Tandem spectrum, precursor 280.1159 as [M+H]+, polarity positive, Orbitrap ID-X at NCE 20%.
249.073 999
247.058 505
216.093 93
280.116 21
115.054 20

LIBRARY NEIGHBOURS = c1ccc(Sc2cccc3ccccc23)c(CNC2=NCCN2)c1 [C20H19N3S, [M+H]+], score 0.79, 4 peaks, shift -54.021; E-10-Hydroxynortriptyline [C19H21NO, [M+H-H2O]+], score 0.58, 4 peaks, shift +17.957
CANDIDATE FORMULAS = C12H16F3NO3 (+1.4 ppm), C18H17NS (+1.6 ppm), C10H18F5NS (+2.2 ppm), C10H13N7O3 (+2.3 ppm), C10H21N3O2S2 (+4.0 ppm); 11 CHNOPSFCl formulas within 5 ppm
FORMULA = C18H17NS
PRECURSOR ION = C18H18NS+
SMILES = CNCc1ccccc1Sc1cccc2ccccc12
NAME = IFN alpha-IFNAR-IN-1
